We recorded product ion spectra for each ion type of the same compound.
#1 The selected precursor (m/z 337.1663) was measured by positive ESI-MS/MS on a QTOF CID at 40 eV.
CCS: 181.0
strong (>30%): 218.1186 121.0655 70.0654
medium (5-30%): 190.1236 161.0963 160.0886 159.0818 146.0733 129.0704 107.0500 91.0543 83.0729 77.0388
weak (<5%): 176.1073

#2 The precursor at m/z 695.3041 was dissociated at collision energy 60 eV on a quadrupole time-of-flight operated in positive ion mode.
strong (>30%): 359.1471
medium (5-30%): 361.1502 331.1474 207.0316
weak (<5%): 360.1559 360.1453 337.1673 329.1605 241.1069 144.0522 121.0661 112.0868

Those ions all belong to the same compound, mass 336.1590 from 337.1663 as [M+H]+, 336.1574 from 695.3041 as [2M+Na]+.
FORMULA: C19H20N4O2
FRAGMENTS: from the [M+H]+ precursor, 218.1186 C13H16NO2+; 161.0963 C11H13O+; 121.0655 C8H9O+; 91.0543 C7H7+; 70.0654 C4H8N+
NAME: 2-(1H-1,2,3-benzotriazol-1-yl)-1-[2-(4-methoxyphenyl)pyrrolidin-1-yl]ethan-1-one
SMILES: COc1ccc(C2CCCN2C(=O)Cn2nnc3ccccc32)cc1
